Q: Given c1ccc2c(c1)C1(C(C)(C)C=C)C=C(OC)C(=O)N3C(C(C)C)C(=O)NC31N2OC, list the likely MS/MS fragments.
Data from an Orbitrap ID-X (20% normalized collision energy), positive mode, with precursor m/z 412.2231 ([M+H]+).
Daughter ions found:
381.2056 100 C22H27N3O3+
350.1870 54 C21H24N3O2+
256.1336 37 C16H18NO2+
380.1978 29 C22H26N3O3+
312.1352 25 C17H18N3O3+
313.1429 17
349.1790 8
280.1088 6 C16H14N3O2+
344.1612 6 C18H22N3O4+
343.1534 5 C18H21N3O4+
412.2244 4 C23H30N3O4+
281.1201 4
228.0772 3 C12H10N3O2+
252.1137 3 C15H14N3O+
364.2018 3 C22H26N3O2+
322.1933 3 C20H24N3O+
352.2030 2 C21H26N3O2+
328.1297 2 C17H18N3O4+
